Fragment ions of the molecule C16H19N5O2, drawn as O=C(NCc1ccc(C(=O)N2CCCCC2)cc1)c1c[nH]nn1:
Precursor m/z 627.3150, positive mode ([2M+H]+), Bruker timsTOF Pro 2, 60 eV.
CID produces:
m/z       Height    assignment
84.0811   2.4       C5H10N+
91.0540   11.5      C7H7+
118.0426  5.5
173.0735  6.7
174.1277  17.9      C12H16N+
201.0654  9.8       C11H9N2O2+
201.0710  4.7
202.1231  100.0     C13H16NO+
219.1515  7.0
229.0739  2.8       C11H9N4O2+
229.1328  16.0      C14H17N2O+
231.1499  2.8
314.1619  23.2      C16H20N5O2+
CCS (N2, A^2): 254.0
